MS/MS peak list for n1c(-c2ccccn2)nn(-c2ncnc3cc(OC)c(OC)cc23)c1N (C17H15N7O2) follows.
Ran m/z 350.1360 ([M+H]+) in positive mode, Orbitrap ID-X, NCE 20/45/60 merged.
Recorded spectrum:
major (> 30 %):
350.136 [C17H16N7O2+] 308.115 292.084 189.066 [C10H9N2O2+] 162.078 [C7H8N5+]
moderate (5–30 %):
293.092 264.089 246.099 230.068 177.066 [C9H9N2O2+] 174.043 [C9H6N2O2+] 107.061 105.045
minor (≤ 5 %):
334.106 [C16H12N7O2+] 263.081 235.086 204.077 173.035 [C9H5N2O2+] 147.032 58.040
